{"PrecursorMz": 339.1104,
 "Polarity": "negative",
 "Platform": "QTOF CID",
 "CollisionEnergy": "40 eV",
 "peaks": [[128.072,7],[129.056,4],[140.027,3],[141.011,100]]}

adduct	[M-H]-
formula	C16H21ClN2O4
smiles	Cc1cc(Cl)ccc1OCC(=O)NCC1(C(N)=O)CCOCC1
